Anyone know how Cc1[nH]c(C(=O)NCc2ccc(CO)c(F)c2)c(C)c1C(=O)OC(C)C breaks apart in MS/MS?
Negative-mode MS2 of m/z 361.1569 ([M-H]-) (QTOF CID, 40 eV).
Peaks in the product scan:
moderate, 5-30%:
319.110; 136.060; 137.048; 138.055; 93.058
major, >30%:
275.121; 94.067; 245.110; 225.104; 180.103; 273.106; 361.159
Ion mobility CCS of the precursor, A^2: 198.7
